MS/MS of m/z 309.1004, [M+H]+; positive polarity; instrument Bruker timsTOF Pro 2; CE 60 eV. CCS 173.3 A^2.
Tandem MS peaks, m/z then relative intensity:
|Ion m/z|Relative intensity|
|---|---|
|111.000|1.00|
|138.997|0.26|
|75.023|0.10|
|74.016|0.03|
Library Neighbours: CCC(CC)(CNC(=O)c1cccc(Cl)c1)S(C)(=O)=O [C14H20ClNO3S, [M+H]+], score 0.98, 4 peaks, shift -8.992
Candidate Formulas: C15H17ClN2O3 (+1.1 ppm), C10H20ClF3N2OS (-1.9 ppm), C14H22Cl2O3 (-4.8 ppm), C15H17ClF4 (-7.7 ppm); 55 CHNOPSFCl formulas within 10 ppm
Formula: C15H17ClN2O3
Precursor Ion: C15H18ClN2O3+
Fragments: 111.000 C6H4Cl+; 75.023 C6H3+; 74.016 C6H2+
Rdbe: 8
Name: 3-[4-(3-chlorobenzoyl)piperazin-1-yl]oxolan-2-one
Smiles: O=C1OCCC1N1CCN(C(=O)c2cccc(Cl)c2)CC1
